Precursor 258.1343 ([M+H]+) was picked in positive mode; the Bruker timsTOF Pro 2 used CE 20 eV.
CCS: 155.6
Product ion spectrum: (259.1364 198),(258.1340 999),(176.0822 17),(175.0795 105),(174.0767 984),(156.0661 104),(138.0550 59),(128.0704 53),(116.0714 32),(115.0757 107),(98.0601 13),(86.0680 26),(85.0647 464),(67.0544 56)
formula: C12H19NO5
name: 1-{2-[(oxolan-2-yl)methoxy]acetyl}pyrrolidine-3-carboxylic acid
smiles: N1(C(=O)COCC2CCCO2)CCC(C(=O)O)C1
